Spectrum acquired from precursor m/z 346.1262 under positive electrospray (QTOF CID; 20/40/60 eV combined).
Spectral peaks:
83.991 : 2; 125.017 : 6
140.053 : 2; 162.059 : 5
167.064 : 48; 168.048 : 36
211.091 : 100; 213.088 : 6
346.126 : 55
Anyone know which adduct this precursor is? [M+H]+
Assign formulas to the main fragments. 211.091 C10H15N2OS+; 168.048 C8H10NOS+; 167.064 C8H11N2S+; 162.059 C6H12NO2S+; 125.017 C5H5N2S+
Suggest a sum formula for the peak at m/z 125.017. C5H5N2S+
Assign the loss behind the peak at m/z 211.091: C4H9NO2S
So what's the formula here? C14H23N3O3S2
How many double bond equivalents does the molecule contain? 5
SMILES: CC(C)Cc1nc(C(=O)NCCN2CCS(=O)(=O)CC2)cs1
